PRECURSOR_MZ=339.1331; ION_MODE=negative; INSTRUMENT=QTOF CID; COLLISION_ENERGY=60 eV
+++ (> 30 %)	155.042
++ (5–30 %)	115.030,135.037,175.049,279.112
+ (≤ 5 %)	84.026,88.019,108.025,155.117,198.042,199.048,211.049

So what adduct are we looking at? [M-H]-. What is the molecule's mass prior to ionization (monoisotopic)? 340.1399. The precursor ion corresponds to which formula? C17H18F3N2O2-. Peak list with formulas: 279.112 C15H14F3N2-, 211.049 C10H6F3N2-, 199.048 C9H6F3N2-, 198.042 C9H5F3N2-, 175.049 C7H6F3N2-, 155.042 C7H5F2N2-. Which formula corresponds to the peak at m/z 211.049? C10H6F3N2-. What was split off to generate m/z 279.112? C2H4O2. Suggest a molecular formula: C17H19F3N2O2. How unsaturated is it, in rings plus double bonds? 8. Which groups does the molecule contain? amide; benzene ring; trifluoromethyl. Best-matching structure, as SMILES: C(=O)(Nc1cc(C(F)(F)F)ccc1NC(C)=O)C1CC2CCC1C2.
